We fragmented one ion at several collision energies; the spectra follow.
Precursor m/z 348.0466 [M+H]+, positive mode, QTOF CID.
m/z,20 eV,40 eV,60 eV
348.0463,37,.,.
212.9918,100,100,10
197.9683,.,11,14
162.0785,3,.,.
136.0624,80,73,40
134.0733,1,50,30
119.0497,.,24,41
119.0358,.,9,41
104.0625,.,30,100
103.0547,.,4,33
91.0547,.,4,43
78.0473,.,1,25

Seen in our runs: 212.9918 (C9H10BrO+) tops the low-energy scan, 104.0625 (C8H8+) tops the high-energy scan.
{"fragments": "212.9918 C9H10BrO+; 136.0624 C5H6N5+; 119.0358 C5H3N4+; 104.0625 C8H8+; 103.0547 C8H7+; 91.0547 C7H7+; 78.0473 C6H6+", "formula": "C14H14BrN5O", "smiles": "COc1cc(Br)ccc1C(C)Nc1ncnc2nc[nH]c12"}
